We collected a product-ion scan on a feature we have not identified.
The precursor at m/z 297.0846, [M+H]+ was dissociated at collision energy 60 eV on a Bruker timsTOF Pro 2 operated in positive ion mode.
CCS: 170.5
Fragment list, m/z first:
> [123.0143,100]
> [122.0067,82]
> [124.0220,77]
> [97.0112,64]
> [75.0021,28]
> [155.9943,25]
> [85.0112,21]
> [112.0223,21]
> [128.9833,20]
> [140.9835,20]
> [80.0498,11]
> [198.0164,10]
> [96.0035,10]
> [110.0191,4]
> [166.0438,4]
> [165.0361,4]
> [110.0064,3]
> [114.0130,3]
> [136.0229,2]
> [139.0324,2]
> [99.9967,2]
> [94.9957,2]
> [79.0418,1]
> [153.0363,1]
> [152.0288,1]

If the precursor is [M+H]+, then M = 297.0846 - 1.0073 = 296.0773 Da.
Even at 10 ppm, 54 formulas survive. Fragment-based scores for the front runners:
C12H16N4OS2 +2.6 ppm, 100%
C9H12ClF3N6 +3.1 ppm, 88%
C10H18FN2O3PS +4.5 ppm, 99%
C9H14F2N4O3S +6.3 ppm, 100%
C14H17ClN2OS +7.8 ppm, 87%
Fragment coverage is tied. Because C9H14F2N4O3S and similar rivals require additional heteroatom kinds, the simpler C12H16N4OS2 is chosen (+2.6 ppm; RDBE 7).
With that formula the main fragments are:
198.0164 C7H8N3S2+, loss of C5H9NO
97.0112 C5H5S+, loss of C7H12N4OS
96.0035 C5H4S+, loss of C7H13N4OS
85.0112 C4H5S+, loss of C8H12N4OS
80.0498 C5H6N+, loss of C7H11N3OS2
Pretty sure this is CCC(C)NC(=O)Nc1nc(-c2sccc2C)ns1 - formula checks out as C12H16N4OS2.
